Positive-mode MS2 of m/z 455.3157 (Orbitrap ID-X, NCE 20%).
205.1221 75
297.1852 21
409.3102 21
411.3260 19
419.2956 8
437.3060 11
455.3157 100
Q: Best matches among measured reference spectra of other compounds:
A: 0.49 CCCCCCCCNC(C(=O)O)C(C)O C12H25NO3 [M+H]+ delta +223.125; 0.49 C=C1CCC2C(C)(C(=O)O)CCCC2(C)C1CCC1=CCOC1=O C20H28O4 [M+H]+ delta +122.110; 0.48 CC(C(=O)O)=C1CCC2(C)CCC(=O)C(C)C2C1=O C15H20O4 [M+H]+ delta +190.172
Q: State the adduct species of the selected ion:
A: [M+H]+
Q: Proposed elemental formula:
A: C29H42O4
Q: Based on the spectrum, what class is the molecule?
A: Steroids and steroid derivatives
Q: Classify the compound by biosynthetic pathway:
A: Terpenoids; Steroids; Ergostane steroids
Q: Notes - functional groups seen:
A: carboxylic acid; ketone; steroid-type tetracycle
Q: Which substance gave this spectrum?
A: Antcin A
Q: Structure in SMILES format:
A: C=C(CCC(C)C1CCC2C3=C(C(=O)CC21C)C1(C)CCC(=O)C(C)C1CC3)C(C)C(=O)O
